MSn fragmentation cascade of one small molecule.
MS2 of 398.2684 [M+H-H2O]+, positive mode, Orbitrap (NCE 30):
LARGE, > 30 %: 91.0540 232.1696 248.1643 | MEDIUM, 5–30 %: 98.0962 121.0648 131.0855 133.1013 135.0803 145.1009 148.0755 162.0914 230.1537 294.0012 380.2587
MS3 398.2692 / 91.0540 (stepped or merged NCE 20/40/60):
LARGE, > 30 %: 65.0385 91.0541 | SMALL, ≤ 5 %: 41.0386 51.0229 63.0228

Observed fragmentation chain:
C25H36NO3+, minus C18H29NO3 gives C7H7+
Elemental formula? C25H37NO4
Structure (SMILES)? OCc1cc(C(O)CNCCCCCCOCCCCc2ccccc2)ccc1O
Compound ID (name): salmeterol
